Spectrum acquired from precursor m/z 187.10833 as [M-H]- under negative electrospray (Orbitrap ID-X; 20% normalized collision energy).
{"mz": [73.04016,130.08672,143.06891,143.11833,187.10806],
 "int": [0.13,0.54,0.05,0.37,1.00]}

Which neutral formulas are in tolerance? C8H16N2O3 (-2.6 ppm)
Give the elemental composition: C8H16N2O3
What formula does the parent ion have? C8H15N2O3-
Present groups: carboxylic acid, amide, primary amine
Tentative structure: CC(C)CC(NC(=O)CN)C(=O)O
Proposed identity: Glycyl-L-leucine
